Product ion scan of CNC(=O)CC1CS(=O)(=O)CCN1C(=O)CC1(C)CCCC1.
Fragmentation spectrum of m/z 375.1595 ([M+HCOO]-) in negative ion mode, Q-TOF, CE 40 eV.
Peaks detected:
Large, over 30%: m/z 131.017
Medium, 5 to 30%: m/z 63.961; 105.000; 140.108; 180.140
Small, up to 5%: m/z 139.112; 166.123
